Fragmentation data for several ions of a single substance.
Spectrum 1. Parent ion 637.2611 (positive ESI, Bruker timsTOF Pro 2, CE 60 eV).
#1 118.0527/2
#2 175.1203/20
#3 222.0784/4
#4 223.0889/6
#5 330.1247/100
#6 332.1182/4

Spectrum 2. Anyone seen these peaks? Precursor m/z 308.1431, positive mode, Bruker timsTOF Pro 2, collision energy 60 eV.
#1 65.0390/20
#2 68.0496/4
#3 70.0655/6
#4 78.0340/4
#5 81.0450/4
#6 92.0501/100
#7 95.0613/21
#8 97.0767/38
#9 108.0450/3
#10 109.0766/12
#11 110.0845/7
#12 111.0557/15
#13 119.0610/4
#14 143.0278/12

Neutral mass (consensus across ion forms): 307.1359 from 637.2611 as [2M+Na]+, 307.1358 from 308.1431 as [M+H]+
Question: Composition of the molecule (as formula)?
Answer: C15H21N3O2S
Question: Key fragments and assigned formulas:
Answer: from the [M+H]+ precursor, 143.0278 C5H7N2OS+; 109.0766 C6H9N2+; 97.0767 C5H9N2+; 95.0613 C5H7N2+; 92.0501 C6H6N+
Question: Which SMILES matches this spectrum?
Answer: Cc1nc(S(=O)(=O)Cc2ccccn2)n(CC(C)C)c1C
